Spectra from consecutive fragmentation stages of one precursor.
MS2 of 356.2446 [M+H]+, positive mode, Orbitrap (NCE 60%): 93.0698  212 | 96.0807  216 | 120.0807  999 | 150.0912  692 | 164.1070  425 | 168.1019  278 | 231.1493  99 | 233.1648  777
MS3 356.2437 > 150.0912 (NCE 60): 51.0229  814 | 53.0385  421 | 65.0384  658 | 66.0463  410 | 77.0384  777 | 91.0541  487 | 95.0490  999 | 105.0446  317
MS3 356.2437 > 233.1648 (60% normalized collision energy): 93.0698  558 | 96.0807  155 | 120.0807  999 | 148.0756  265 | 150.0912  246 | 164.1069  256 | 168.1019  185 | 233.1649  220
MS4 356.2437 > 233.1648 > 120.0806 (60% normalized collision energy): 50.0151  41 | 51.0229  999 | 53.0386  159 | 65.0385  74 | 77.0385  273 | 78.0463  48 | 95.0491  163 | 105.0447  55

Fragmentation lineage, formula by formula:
C20H30N5O+ -(C11H18N4)-> C9H12NO+
C20H30N5O+ -(C6H9N3)-> C14H21N2O+ -(C6H11NO)-> C8H10N+
FORMULA	C20H29N5O
SMILES	COc1c(C)cnc(CN2CCCC(N(C)c3ncc(C)cn3)C2)c1C
